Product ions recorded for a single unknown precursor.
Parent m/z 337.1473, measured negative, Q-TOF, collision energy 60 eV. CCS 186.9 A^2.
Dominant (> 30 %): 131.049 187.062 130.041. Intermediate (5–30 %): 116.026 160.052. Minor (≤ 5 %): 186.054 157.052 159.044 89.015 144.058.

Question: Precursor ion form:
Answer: [M-H]-
Question: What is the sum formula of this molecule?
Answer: C19H19FN4O
Question: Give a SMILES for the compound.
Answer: c1nc2[nH]c(C)nc2cc1C(=O)N(C)C(c1ccc(F)cc1)C1CC1
Question: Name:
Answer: N-[cyclopropyl(4-fluorophenyl)methyl]-N,2-dimethyl-3H-imidazo[4,5-b]pyridine-6-carboxamide
